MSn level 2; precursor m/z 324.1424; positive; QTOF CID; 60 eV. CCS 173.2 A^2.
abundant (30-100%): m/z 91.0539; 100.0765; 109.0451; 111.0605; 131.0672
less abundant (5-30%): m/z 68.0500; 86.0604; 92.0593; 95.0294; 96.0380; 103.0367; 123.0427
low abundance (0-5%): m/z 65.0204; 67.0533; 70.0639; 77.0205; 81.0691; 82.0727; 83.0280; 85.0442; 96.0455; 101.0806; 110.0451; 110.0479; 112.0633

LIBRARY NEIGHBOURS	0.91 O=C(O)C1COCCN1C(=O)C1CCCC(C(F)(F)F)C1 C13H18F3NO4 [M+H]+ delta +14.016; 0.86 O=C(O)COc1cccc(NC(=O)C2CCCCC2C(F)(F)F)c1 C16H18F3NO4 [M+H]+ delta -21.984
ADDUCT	[M+H]+
NEUTRAL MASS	323.1344
FORMULA	C14H20F3NO4
FRAGMENTS	111.0605 C7H8F+, 109.0451 C7H6F+, 100.0765 C5H10NO+
DIAGNOSTIC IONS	70.0639 = pyrrolinium (proline/pyrrolidine immonium)
SMILES	COC1(C(=O)O)CCN(C(=O)C2CCCC(C(F)(F)F)C2)C1
